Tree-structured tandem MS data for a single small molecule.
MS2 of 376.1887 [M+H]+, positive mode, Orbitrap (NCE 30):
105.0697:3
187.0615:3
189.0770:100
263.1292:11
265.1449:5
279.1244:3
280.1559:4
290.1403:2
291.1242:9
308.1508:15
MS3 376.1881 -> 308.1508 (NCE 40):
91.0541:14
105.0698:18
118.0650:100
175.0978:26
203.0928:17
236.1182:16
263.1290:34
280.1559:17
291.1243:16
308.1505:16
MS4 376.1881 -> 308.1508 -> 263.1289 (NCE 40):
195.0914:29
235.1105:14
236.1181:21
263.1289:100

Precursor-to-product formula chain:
C20H22N7O+ -(C3H4N2)-> C17H18N5O+ -(CH3NO)-> C16H15N4+
Formula	C20H21N7O
Name	1,1'-dimethyl-N-({3-[(1H-pyrazol-1-yl)methyl]phenyl}methyl)-1H,1'H-[3,4'-bipyrazole]-4-carboxamide
Smiles	Cn1cc(-c2nn(C)cc2C(=O)NCc2cccc(Cn3cccn3)c2)cn1
